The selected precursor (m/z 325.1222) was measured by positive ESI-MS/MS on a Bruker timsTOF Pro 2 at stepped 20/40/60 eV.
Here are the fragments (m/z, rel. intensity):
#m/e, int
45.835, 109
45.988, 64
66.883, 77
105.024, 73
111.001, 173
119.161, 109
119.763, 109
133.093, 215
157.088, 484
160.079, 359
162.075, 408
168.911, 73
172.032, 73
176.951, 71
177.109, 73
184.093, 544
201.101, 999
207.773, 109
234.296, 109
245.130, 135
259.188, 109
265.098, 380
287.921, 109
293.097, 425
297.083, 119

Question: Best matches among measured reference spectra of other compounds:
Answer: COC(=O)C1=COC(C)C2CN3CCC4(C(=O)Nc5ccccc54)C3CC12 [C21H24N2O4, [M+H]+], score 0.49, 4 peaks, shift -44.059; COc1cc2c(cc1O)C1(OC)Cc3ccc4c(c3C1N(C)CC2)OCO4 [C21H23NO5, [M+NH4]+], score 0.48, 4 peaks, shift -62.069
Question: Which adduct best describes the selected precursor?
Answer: [M+H]+
Question: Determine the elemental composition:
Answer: C15H20N2O4S
Question: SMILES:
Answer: COC1(C(=O)Nc2ccc(C)c(N3CCCS3(=O)=O)c2)CC1
